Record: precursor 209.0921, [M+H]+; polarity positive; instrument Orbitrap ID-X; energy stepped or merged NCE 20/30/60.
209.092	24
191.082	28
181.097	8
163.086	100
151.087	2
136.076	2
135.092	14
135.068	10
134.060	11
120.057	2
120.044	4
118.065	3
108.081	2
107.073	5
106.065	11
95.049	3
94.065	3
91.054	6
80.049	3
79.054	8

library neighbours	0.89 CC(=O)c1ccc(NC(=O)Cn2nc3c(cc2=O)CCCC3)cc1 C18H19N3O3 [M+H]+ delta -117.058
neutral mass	208.0848
candidate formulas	C10H12N2O3 (+0.2 ppm), C8H14F2N2S (+1.2 ppm), C5H13ClN6O (+4.3 ppm)
formula	C10H12N2O3
fragments	191.082 C10H11N2O2+; 181.097 C9H13N2O2+; 163.086 C9H11N2O+; 135.092 C8H11N2+; 135.068 C8H9NO+; 134.060 C8H8NO+; 120.044 C7H6NO+
neutral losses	H2O (water) to 191.082; CO (carbon monoxide) to 181.097; CH2O2 (formic acid (or H2O + CO)) to 163.086
smiles	O=C(O)Cn1ncc2c(c1=O)CCCC2
